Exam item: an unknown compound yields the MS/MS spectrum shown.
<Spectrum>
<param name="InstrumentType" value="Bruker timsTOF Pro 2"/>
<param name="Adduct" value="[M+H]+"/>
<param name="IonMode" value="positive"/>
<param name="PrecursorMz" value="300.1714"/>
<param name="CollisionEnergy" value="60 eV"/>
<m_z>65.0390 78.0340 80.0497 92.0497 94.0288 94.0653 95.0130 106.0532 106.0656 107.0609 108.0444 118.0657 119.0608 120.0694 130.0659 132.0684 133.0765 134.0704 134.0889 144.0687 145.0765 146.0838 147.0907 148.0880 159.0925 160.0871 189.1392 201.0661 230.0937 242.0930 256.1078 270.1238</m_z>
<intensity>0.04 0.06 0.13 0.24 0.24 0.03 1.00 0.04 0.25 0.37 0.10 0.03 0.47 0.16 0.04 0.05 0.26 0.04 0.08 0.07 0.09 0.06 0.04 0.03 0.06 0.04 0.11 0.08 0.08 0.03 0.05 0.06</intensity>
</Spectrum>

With [M+H]+ as the ion type, we get M = 300.1714 - 1.0073 = 299.1641.
Considering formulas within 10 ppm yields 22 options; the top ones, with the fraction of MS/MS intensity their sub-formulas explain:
C14H22FN3O3 -1.3 ppm, 86%
C17H21N3O2 +2.5 ppm, 96%
C12H22ClN7 +5.4 ppm, 90%
C14H25N3O2S -8.8 ppm, 85%
Chosen: C17H21N3O2. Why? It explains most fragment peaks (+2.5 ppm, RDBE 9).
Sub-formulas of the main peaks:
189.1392 C12H17N2+, loss of C5H5NO2
133.0765 C8H9N2+, loss of C9H13NO2
120.0694 C7H8N2+, loss of C10H14NO2
119.0608 C7H7N2+, loss of C10H15NO2
107.0609 C6H7N2+, loss of C11H15NO2
95.0130 C5H3O2+, loss of C12H19N3
94.0288 C5H4NO+, loss of C12H18N2O
92.0497 C6H6N+, loss of C11H16N2O2
80.0497 C5H6N+, loss of C12H16N2O2
Best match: CC1CCN(c2ccc(CNC(=O)c3ccoc3)cn2)CC1 [C17H21N3O2]
